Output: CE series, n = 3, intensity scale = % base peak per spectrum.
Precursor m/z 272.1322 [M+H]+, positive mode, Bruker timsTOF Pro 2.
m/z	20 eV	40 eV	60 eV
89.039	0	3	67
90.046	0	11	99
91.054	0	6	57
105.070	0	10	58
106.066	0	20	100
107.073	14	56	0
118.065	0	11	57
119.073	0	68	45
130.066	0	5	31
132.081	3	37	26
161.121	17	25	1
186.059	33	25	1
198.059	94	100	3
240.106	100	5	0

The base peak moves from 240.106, C12H18NO2S+, at the lowest energy to 106.066, C7H8N+, at the highest.
Write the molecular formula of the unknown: C13H21NO3S. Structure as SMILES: CCC(COC)Nc1ccc(C)c(S(C)(=O)=O)c1.
